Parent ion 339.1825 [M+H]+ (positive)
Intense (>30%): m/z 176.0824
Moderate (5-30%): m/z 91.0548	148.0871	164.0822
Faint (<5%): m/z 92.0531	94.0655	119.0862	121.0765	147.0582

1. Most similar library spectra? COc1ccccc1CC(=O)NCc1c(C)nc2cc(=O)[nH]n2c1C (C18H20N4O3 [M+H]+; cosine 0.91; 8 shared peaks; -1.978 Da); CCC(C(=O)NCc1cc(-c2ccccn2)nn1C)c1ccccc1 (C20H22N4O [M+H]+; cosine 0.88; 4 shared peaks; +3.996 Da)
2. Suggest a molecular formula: C19H22N4O2
3. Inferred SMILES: c1(CNC(=O)C(C)Cc2ccccc2)c(C)nc2cc(=O)[nH]n2c1C
4. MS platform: Bruker timsTOF Pro 2
5. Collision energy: 40 eV
6. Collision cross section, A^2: 175.3
